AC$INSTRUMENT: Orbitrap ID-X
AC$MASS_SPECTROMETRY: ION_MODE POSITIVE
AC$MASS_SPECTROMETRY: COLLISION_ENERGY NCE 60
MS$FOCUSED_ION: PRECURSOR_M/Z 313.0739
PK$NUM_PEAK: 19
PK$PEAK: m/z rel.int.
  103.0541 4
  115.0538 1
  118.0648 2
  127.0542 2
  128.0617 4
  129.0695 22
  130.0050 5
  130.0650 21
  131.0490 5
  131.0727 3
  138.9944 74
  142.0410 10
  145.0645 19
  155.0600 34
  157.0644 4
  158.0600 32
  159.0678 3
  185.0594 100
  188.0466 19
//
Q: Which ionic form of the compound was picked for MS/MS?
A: [M+H]+
Q: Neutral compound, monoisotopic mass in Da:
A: 312.0666
Q: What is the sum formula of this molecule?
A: C17H13ClN2O2
Q: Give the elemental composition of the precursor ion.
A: C17H14ClN2O2+
Q: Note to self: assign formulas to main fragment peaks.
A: 185.0594 C12H9O2+; 158.0600 C10H8NO+; 157.0644 C11H9O+; 145.0645 C10H9O+; 129.0695 C10H9+
Q: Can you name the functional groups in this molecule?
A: amide, methoxy, benzene ring, pyridine, aryl chloride
Q: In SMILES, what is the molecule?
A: COc1cc2ccccc2cc1C(=O)Nc1ccc(Cl)cn1
